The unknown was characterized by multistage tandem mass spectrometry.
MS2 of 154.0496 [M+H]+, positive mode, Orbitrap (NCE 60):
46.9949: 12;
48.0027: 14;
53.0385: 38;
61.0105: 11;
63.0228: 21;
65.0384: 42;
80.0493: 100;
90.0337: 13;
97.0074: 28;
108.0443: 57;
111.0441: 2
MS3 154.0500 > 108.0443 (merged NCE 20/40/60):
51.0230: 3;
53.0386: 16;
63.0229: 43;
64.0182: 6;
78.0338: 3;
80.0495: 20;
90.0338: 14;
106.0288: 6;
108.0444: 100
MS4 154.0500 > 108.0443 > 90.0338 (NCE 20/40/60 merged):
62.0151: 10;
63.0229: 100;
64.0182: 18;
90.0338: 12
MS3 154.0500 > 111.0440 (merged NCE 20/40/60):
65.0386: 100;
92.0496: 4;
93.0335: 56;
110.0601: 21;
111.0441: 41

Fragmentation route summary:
C7H8NO3+ -(CH2O2)-> C6H6NO+ -(H2O)-> C6H4N+
C7H8NO3+ -(CHNO)-> C6H7O2+
FORMULA: C7H7NO3
CLASS: Benzoic acids and derivatives
SMILES: Nc1cc(C(=O)O)ccc1O
NAME: 3-Amino-4-hydroxybenzoic acid
REPORTED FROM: Streptomyces griseus
